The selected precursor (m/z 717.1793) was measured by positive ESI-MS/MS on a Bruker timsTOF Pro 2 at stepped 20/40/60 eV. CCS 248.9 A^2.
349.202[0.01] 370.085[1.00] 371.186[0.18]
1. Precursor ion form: [2M+Na]+
2. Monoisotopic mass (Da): 347.0940
3. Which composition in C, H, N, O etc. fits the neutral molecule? C16H17N3O4S
